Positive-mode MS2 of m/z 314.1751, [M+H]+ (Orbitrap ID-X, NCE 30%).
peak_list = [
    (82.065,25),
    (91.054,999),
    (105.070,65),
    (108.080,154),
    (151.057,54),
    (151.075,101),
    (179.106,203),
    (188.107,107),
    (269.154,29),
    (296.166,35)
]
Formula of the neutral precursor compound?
C19H23NO3
Elucidated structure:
c1(OCC(=O)NCCOc2ccccc2)ccc(C(C)C)cc1
